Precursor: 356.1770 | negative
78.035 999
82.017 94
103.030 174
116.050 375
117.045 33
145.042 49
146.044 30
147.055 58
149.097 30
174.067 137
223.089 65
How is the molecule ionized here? [M-H]-
Composition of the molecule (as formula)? C23H23N3O
Major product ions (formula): 116.050 C8H6N-; 103.030 C6H3N2-; 78.035 C5H4N-
What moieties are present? amide; tertiary amine; benzene ring; pyridine; pyrrolidine
So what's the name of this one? N-[(3S,4R)-1-benzyl-4-phenylpyrrolidin-3-yl]pyridine-3-carboxamide
Suggested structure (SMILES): c1ccccc1CN1CC(NC(=O)c2cccnc2)C(c2ccccc2)C1
MS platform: Bruker timsTOF Pro 2
Energy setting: 60 eV
CCS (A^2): 196.3
